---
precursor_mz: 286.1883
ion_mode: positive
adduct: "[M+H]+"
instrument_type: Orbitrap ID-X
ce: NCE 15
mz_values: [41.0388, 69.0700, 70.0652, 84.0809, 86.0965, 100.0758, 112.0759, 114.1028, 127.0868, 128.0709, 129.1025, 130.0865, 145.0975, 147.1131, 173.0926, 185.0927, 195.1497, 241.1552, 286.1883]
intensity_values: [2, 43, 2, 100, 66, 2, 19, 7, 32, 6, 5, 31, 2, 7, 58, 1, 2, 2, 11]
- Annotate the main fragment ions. 173.0926 C7H13N2O3+, 147.1131 C6H15N2O2+, 130.0865 C6H12NO2+, 127.0868 C6H11N2O+, 112.0759 C6H10NO+, 86.0965 C5H12N+, 84.0809 C5H10N+, 69.0700 C5H9+
- Peak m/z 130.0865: C6H12NO2+
- Anyone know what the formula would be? C12H23N5O3
- Which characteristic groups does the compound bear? carboxylic acid, primary amine, urea
- Compound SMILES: CC1(CCCNC(=O)NCCCCC(N)C(=O)O)N=N1
- Which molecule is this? DiZPK
